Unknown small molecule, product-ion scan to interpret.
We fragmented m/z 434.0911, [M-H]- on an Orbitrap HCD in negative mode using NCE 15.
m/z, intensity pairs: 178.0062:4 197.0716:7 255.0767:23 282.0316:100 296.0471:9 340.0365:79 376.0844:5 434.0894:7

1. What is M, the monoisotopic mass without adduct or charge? 435.0986
2. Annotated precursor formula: C23H17ClN3O4-
3. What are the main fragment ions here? 376.0844 C21H15ClN3O2-, 255.0767 C14H11N2O3-, 197.0716 C12H9N2O-, 178.0062 C9H5ClNO-
4. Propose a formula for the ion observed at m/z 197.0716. C12H9N2O-
5. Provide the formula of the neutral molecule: C23H18ClN3O4
6. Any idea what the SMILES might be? O=C(O)COc1ccccc1C(Nc1ccccn1)c1cc(Cl)c2cccnc2c1O
7. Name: Mcl1-IN-1
